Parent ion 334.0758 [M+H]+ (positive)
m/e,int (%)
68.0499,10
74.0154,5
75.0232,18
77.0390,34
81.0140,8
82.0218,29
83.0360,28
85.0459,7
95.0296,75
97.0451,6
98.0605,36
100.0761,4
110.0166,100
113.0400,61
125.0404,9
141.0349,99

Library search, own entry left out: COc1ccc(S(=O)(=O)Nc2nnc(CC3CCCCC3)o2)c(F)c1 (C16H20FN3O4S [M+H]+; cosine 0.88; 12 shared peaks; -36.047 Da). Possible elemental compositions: C13H16FNO6S (+0.9 ppm), C13H14ClF2N3O3 (-2.0 ppm), C14H17F2NO2S2 (+4.9 ppm), C9H16FNO11 (-6.7 ppm); 75 CHNOPSFCl formulas within 10 ppm. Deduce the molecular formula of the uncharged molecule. C13H16FNO6S. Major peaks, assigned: 113.0400 C6H6FO+; 110.0166 C6H3FO+; 98.0605 C5H8NO+; 95.0296 C6H4F+; 83.0360 C4H5NO+; 82.0218 C5H3F+; 77.0390 C6H5+; 75.0232 C6H3+. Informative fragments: 77.0390 = phenyl. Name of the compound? 1-(2-fluoro-4-methoxybenzenesulfonyl)-3-methoxypyrrolidine-3-carboxylic acid. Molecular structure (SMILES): COc1ccc(S(=O)(=O)N2CCC(OC)(C(=O)O)C2)c(F)c1. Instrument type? Bruker timsTOF Pro 2. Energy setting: 60 eV. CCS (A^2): 167.2.
